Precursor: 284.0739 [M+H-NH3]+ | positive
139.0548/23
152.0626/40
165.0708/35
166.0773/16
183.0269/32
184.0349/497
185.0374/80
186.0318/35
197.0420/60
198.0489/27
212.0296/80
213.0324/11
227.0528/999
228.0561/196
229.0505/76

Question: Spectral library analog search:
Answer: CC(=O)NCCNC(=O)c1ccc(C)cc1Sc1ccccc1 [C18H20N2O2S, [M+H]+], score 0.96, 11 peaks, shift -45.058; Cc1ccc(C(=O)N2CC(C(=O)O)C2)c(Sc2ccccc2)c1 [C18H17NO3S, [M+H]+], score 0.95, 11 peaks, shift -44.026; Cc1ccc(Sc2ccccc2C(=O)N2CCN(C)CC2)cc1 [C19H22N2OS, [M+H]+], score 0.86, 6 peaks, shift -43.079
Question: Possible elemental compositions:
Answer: C16H16N2O2S (-0.3 ppm), C8H18ClFN6OS (-1.2 ppm), C9H19ClFN4O2P (+4.5 ppm); 47 CHNOPSFCl formulas within 10 ppm
Question: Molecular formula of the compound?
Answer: C16H16N2O2S
Question: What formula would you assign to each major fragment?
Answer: 227.0528 C14H11OS+, 212.0296 C13H8OS+, 197.0420 C13H9S+, 184.0349 C12H8S+, 183.0269 C12H7S+
Question: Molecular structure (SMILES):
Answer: c1ccccc1Sc1cc(C)ccc1C(=O)NCC(N)=O
Question: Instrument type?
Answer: Bruker timsTOF Pro 2
Question: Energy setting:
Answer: stepped 20/40/60 eV
Question: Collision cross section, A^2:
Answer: 162.3
